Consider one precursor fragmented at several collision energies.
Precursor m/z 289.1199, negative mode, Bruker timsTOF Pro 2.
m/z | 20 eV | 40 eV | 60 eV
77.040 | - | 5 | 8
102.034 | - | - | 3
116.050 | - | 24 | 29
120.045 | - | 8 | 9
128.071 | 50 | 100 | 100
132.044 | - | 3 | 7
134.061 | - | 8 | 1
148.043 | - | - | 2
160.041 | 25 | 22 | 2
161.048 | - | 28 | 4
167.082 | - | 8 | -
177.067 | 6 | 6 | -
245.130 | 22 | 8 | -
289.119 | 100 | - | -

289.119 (C15H17N2O4-) rules the low-energy spectrum, and 128.071 (C6H10NO2-) rules the high-energy one.
1. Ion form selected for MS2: [M-H]-
2. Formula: C15H18N2O4
3. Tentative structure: c1cccc(C(=O)NCC(=O)N2CCC(C(=O)O)CC2)c1
4. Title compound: 1-[2-(phenylformamido)acetyl]piperidine-4-carboxylic acid
